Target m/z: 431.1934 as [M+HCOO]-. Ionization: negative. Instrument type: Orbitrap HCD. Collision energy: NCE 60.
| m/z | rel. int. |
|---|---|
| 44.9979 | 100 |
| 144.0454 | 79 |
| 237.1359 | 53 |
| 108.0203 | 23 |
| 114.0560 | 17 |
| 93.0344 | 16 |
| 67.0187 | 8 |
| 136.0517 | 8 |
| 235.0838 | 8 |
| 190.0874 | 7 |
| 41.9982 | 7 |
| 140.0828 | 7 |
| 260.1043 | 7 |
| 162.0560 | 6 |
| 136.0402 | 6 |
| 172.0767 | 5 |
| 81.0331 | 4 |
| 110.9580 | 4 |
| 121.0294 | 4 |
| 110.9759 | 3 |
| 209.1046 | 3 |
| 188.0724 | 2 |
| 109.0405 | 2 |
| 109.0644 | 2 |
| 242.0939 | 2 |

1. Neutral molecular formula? C20H26N4O4
2. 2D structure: CCOc1ccccc1C(=O)N1CCCC1C(=O)Nc1cnn(CCOC)c1
